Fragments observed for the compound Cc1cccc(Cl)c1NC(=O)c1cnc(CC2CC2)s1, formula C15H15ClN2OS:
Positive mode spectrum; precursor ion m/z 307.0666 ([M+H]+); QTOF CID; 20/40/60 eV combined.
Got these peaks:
strong (>30%): 307.0673
medium (5-30%): 98.0065 99.0141 140.0539 166.0091
weak (<5%): 125.0298 141.0347 265.0207
Collision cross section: 170.1
